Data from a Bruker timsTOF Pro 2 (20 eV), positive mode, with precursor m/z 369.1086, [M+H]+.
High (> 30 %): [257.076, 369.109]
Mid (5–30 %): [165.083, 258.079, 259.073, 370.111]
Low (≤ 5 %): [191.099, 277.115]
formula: C17H18F2N2O3S
groups: aniline nitrogen; sulfonamide; benzene ring; aryl fluoride
smiles: O=S1(=O)CCCN1c1ccc(F)c(NCCOc2ccc(F)cc2)c1
